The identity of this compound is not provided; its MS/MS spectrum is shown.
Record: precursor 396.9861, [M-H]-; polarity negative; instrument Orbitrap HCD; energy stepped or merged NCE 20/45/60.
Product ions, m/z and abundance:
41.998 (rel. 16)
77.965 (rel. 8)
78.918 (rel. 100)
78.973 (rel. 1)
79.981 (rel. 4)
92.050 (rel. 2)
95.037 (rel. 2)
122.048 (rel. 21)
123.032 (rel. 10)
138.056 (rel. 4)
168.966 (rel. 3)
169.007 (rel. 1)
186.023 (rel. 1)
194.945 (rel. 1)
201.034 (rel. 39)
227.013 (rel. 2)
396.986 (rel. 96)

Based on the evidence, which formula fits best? C15H15BrN2O4S. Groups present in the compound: amide; methoxy; sulfonamide; benzene ring; pyridine; aryl bromide. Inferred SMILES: COc1ncc(C)cc1S(=O)(=O)NC(=O)Cc1ccc(Br)cc1.
